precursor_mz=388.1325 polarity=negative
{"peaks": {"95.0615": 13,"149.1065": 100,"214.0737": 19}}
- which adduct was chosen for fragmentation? [M-H]-
- Formulas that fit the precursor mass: C13H26Cl2FN5O3 (+0.3 ppm), C14H23F4N3O3S (+0.4 ppm), C25H18F3N (+1.7 ppm), C19H23N3O4S (-3.0 ppm), C16H30ClF2NOS2 (-7.1 ppm); 116 CHNOPSFCl formulas within 10 ppm
- What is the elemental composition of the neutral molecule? C19H23N3O4S
- Inferred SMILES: CCc1nc(S(=O)(=O)N2Cc3ccccc3CC2C(=O)O)cn1CC1CC1
- Instrument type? Bruker timsTOF Pro 2
- CE: 60 eV
- CCS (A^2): 209.8
